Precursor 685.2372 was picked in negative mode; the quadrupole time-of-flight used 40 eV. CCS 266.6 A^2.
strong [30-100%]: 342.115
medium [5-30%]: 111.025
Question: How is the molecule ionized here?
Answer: [2M-H]-
Question: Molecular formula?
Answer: C19H18FNO4
Question: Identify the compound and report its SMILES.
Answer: O=C(O)c1cccc(C(=O)N2CCC(Oc3ccc(F)cc3)CC2)c1
